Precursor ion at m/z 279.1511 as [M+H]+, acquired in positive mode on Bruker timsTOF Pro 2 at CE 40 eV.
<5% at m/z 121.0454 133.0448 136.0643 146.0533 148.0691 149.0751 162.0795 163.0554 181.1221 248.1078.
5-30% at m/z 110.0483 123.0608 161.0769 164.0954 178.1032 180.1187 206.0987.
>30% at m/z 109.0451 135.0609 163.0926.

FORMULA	C15H19FN2O2
SMILES	CNC(=O)CC(=O)N1CCC(Cc2ccc(F)cc2)C1
NAME	3-{3-[(4-fluorophenyl)methyl]pyrrolidin-1-yl}-N-methyl-3-oxopropanamide
